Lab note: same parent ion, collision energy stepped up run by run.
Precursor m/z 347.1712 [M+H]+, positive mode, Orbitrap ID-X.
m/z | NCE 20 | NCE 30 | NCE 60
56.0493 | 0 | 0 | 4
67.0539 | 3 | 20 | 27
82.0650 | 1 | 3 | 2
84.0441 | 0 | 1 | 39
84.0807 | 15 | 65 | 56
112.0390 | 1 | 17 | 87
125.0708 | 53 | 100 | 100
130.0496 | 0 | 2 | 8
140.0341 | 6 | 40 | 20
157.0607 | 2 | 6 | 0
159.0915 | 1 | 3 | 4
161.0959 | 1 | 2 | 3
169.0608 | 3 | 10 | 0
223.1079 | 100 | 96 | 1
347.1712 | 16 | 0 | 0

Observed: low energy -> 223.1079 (C11H15N2O3+) base peak; high energy -> 125.0708 (C6H9N2O+) base peak.
MS2 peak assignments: 223.1079 C11H15N2O3+, 140.0341 C6H6NO3+, 125.0708 C6H9N2O+, 112.0390 C5H6NO2+, 84.0807 C5H10N+, 84.0441 C4H6NO+, 67.0539 C5H7+. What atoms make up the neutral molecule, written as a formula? C17H22N4O4. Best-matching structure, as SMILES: CCc1cnc(OC2CCN(C(=O)CN3C(=O)CCC3=O)CC2)nc1.
